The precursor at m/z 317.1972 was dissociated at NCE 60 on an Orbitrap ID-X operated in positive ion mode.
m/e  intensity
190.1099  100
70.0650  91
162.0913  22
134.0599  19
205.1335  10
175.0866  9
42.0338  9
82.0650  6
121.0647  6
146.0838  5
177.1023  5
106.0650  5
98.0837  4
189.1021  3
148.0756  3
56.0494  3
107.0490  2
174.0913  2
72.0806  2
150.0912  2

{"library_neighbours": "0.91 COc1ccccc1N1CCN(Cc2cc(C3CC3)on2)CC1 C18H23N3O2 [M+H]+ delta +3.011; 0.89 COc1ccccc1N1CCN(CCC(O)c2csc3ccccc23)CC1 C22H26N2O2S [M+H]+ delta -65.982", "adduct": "[M+H]+", "formula": "C17H24N4O2", "fragments": "190.1099 C11H14N2O+; 162.0913 C10H12NO+; 70.0650 C4H8N+", "groups": "methoxy, tertiary amine, aniline nitrogen, benzene ring, piperazine", "name": "1-(2-methoxyphenyl)-4-{[3-(propan-2-yl)-1,2,4-oxadiazol-5-yl]methyl}piperazine", "smiles": "COc1ccccc1N1CCN(Cc2nc(C(C)C)no2)CC1"}
